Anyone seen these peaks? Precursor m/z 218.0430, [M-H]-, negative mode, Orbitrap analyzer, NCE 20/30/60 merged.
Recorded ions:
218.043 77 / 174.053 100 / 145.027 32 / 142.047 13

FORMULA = C9H8F3NO2
FRAGMENTS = 174.053 C8H7F3N-; 145.027 C7H4F3-; 142.047 C7H6F2N-
SMILES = O=C(O)CNc1cccc(C(F)(F)F)c1
